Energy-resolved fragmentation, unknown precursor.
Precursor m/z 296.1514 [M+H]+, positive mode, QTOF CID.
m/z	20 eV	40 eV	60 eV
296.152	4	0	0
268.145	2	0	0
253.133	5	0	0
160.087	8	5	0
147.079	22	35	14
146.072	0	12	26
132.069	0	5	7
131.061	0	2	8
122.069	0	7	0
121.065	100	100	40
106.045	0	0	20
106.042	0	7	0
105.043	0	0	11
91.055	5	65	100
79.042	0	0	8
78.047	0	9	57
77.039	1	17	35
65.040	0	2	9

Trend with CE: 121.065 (C8H9O+) dominant early, 91.055 (C7H7+) dominant late.
Top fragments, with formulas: 121.065 C8H9O+, 91.055 C7H7+, 78.047 C6H6+, 77.039 C6H5+. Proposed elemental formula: C16H17N5O. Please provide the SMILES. COc1cccc(CNc2cccc(-n3nnnc3C)c2)c1.
